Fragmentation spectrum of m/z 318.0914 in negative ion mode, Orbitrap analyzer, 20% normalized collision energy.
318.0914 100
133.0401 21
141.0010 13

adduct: [M-H]-
formula: C15H17N3O3S
groups: amide, sulfonamide, benzene ring, pyridine
smiles: c1cccc(CNC(=O)c2ccc(S(=O)(=O)N(C)C)cc2)n1
name: 4-(dimethylsulfamoyl)-N-(pyridin-2-ylmethyl)benzamide
